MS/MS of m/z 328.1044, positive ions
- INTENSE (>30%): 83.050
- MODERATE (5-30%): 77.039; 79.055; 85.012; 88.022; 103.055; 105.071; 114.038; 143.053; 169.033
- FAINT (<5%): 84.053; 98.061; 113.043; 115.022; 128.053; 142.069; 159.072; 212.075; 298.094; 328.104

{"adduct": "[M+H]+", "formula": "C15H21NO3S2", "diagnostic_ions": "77.039 = phenyl", "smiles": "CCc1cccc(S(=O)(=O)N2CCSC3COCCC32)c1", "instrument": "Bruker timsTOF Pro 2", "collision_energy": "stepped 20/40/60 eV", "ccs": "171.4"}
